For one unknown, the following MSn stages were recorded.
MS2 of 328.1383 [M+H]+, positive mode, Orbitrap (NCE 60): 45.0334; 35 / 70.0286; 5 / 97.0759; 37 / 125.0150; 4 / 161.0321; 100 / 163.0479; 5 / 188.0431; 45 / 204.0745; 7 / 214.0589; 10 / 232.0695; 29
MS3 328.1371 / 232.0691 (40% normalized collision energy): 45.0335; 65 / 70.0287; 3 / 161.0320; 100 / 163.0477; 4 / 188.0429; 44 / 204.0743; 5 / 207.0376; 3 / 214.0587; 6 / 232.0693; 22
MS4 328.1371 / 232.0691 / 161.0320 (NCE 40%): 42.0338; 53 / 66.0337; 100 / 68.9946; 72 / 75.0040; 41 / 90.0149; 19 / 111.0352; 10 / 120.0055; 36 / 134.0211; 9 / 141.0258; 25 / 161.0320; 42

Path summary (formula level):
C14H17F3N5O+, minus C5H8N2 gives C9H9F3N3O+, minus C3H5NO gives C6H4F3N2+
Q: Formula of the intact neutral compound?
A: C14H16F3N5O
Q: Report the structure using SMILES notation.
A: c1(C)cc(C)nn1CCNC(=O)c1cc(C(F)(F)F)nc(C)n1
